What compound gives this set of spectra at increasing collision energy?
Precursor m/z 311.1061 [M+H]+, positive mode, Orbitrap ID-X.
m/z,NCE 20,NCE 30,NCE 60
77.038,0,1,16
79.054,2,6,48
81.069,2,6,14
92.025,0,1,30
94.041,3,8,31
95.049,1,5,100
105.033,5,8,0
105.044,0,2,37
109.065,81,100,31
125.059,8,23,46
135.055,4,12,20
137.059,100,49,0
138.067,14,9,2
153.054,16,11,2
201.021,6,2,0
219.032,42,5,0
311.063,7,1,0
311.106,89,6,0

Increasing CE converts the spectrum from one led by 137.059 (C8H9O2+) to one led by 95.049 (C6H7O+).
- Annotate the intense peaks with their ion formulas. 138.067 C8H10O2+, 137.059 C8H9O2+, 125.059 C7H9O2+, 109.065 C7H9O+, 95.049 C6H7O+, 94.041 C6H6O+, 92.025 C6H4O+, 81.069 C6H9+
- Formula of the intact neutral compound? C14H18N2O4S
- What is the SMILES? CCCc1nccn1S(=O)(=O)c1cc(OC)ccc1OC
- Best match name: 1-(2,5-Dimethoxy-benzenesulfonyl)-2-propyl-1H-imidazole
